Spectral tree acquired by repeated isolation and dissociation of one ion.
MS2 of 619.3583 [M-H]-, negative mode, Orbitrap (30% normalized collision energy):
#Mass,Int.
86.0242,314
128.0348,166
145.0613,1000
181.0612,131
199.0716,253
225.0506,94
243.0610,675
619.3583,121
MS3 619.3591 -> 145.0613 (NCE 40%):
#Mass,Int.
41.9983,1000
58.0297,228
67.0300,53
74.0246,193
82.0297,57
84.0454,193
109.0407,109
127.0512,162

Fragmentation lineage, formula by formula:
C33H51N2O9- -(C28H42O6)-> C5H9N2O3-
Provide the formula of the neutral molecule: C33H52N2O9. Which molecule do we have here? GSTO-IN-2. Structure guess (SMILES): CC(CCC(=O)O)C1CCC2C3CCC4CC(OC(=O)C(CC(=O)O)NC(=O)CCC(N)C(=O)O)CCC4(C)C3CCC12C.
